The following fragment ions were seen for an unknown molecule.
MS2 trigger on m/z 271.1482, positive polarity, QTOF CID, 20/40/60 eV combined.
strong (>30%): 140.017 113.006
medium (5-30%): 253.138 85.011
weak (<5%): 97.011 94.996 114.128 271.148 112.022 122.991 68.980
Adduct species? [M+H]+. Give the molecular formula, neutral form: C13H22N2O2S. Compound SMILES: c1(CNC(C(C)C)C(C)(C)O)cc(C(N)=O)cs1.
